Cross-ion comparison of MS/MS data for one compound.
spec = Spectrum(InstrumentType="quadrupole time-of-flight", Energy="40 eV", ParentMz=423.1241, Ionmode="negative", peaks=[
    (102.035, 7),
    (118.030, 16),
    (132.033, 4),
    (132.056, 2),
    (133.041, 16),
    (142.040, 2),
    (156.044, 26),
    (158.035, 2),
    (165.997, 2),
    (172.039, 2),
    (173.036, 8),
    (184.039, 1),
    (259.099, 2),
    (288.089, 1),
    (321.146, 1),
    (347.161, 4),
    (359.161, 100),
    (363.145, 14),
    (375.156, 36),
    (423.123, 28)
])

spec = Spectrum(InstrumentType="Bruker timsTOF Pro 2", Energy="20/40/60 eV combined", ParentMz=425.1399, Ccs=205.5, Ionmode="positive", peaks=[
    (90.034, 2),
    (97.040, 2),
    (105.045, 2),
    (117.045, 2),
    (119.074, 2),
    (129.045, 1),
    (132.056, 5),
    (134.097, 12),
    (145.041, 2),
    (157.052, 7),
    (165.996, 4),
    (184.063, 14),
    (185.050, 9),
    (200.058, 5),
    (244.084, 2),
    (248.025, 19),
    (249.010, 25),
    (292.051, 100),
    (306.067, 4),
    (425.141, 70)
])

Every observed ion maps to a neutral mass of 424.1314 from 423.1241 as [M-H]-, 424.1326 from 425.1399 as [M+H]+.
FORMULA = C20H20N6O3S
FRAGMENTS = from the [M+H]+ precursor, 248.025 C9H6N5O2S+; 200.058 C9H6N5O+; 184.063 C9H6N5+; 157.052 C8H5N4+; 134.097 C9H12N+
SMILES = CN1CCN(C(=O)c2nc3n(n2)-c2ccccc2S(=O)(=O)N3)C(c2ccccc2)C1
